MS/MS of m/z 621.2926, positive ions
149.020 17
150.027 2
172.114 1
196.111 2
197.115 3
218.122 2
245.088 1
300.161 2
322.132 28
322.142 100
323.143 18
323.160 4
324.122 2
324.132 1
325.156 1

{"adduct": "[2M+Na]+", "formula": "C18H21NO3", "groups": "carboxylic acid, amide, benzene ring, piperidine, pyrrolidine", "smiles": "Cc1ccc(C23CC2CN(C(=O)C2CCC2C(=O)O)C3)cc1", "name": "rac-(1R,2S)-2-[1-(4-methylphenyl)-3-azabicyclo[3.1.0]hexane-3-carbonyl]cyclobutane-1-carboxylic acid", "instrument": "Bruker timsTOF Pro 2", "collision_energy": "stepped 20/40/60 eV", "ccs": "269.8"}
